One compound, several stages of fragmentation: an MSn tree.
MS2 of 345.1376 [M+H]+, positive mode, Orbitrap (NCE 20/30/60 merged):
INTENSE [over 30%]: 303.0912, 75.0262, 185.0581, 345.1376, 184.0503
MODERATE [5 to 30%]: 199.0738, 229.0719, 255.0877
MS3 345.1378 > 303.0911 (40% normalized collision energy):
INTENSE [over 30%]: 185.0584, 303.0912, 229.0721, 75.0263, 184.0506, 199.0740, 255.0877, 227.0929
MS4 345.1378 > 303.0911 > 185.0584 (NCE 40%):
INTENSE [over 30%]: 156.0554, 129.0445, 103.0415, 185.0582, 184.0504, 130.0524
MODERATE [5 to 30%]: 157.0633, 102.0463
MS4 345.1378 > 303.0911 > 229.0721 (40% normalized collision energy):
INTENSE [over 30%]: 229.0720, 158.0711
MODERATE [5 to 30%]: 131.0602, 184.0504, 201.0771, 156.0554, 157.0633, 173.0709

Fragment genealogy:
C17H21N4O2S+ -(C3H6)-> C14H15N4O2S+ -(C4H8NOS)-> C10H7N3O+
C17H21N4O2S+ -(C3H6)-> C14H15N4O2S+ -(C3H6S)-> C11H9N4O2+
Best-fit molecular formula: C17H20N4O2S. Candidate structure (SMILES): CSCCNC(=O)c1cc(-c2ccco2)nc2c1cnn2C(C)C.
